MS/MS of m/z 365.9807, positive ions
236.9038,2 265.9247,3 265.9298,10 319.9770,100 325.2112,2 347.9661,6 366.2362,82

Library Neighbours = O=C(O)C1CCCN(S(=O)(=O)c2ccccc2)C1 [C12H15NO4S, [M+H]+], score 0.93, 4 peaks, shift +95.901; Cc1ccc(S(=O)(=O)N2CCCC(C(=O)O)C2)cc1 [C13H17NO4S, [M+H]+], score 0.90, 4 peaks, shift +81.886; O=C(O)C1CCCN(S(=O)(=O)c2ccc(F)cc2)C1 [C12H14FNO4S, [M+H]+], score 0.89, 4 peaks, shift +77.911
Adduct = [M+H]+
Formula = C12H13BrFNO4S
Fragments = 319.9770 C11H12BrFNO2S+, 265.9298 C7H6BrFNO2S+
Neutral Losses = CH2O2 (formic acid (or H2O + CO)) to 319.9770
Groups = carboxylic acid, sulfonamide, benzene ring, piperidine, aryl fluoride, aryl bromide
Smiles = OC(=O)C1CCCN(S(=O)(=O)c2ccc(Br)c(F)c2)C1
Instrument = Bruker timsTOF Pro 2
Collision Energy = 20 eV
Ccs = 165.9
